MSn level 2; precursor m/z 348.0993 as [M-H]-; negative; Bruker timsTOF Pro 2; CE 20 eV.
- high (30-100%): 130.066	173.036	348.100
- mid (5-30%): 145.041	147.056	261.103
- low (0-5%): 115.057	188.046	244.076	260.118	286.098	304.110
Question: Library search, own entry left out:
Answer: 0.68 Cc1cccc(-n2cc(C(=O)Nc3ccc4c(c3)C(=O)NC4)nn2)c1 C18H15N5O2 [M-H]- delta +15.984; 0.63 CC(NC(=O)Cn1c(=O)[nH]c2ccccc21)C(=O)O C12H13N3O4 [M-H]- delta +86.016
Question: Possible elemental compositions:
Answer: C19H15N3O4 (+0.9 ppm), C14H18F3N3O2S (-1.7 ppm), C16H22ClF2NOS (-3.7 ppm), C10H20N7O3PS (-5.8 ppm); 88 CHNOPSFCl formulas within 10 ppm
Question: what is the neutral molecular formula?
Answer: C19H15N3O4
Question: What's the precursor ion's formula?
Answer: C19H14N3O4-
Question: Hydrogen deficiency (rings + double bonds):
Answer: 14
Question: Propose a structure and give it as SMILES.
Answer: O=C(NC1(C(=O)O)Cc2ccccc2C1)c1n[nH]c(=O)c2ccccc12
Question: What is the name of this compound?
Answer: 2-(4-oxo-3,4-dihydrophthalazine-1-amido)-2,3-dihydro-1H-indene-2-carboxylic acid
